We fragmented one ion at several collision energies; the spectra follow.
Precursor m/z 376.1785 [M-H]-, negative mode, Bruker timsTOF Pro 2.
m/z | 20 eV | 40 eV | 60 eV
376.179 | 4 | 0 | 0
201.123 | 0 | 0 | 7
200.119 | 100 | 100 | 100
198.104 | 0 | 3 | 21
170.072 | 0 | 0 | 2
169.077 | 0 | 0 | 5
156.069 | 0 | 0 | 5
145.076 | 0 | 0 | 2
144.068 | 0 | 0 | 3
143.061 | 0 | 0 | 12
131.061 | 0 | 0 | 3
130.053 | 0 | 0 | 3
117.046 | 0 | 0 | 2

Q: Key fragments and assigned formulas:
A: 200.119 C12H14N3-, 198.104 C12H12N3-, 143.061 C9H7N2-
Q: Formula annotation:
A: C21H23N5O2
Q: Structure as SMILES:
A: NC(=O)c1ccc(CNC(=O)N2CCC(c3nc4ccccc4[nH]3)CC2)cc1
Q: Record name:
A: 4-(1H-1,3-benzodiazol-2-yl)-N-[(4-carbamoylphenyl)methyl]piperidine-1-carboxamide
